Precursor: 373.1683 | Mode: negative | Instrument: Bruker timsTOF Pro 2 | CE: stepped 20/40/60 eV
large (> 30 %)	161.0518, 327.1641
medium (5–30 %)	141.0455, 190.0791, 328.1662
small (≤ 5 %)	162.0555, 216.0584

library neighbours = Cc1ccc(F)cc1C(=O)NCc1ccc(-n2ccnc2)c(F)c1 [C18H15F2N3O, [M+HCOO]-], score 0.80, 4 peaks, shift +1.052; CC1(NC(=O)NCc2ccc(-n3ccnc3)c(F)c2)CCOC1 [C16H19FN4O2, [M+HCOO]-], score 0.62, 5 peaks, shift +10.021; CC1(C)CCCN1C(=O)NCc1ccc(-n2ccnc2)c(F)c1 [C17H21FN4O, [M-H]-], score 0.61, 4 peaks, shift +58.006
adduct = [M+HCOO]-
candidate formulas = C18H21FN4O (+0.5 ppm), C18H29FS2 (+1.9 ppm), C15H22F2N4O2 (-3.0 ppm), C13H21F5N4 (+4.4 ppm); 39 CHNOPSFCl formulas within 10 ppm
formula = C18H21FN4O
precursor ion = C19H22FN4O3-
fragments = 327.1641 C18H20FN4O-, 190.0791 C10H9FN3-, 161.0518 C9H6FN2-, 141.0455 C9H5N2-
smiles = O=C(NCc1ccc(-n2ccnc2)c(F)c1)NC(C1CC1)C1CC1
